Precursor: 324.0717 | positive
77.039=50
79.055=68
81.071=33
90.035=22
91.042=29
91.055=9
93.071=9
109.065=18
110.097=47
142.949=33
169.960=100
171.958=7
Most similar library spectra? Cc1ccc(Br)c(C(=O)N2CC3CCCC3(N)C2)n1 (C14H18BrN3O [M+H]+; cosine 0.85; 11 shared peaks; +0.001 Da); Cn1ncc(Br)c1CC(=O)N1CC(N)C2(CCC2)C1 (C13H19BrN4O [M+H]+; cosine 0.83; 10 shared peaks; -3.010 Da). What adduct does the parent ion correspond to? [M+H]+. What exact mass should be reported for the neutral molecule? 323.0633. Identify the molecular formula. C14H18BrN3O. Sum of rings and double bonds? 7. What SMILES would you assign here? O=C(NCc1ccc(Br)cn1)C1NCC12CCCC2. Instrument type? Bruker timsTOF Pro 2. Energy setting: 60 eV. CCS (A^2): 172.5.
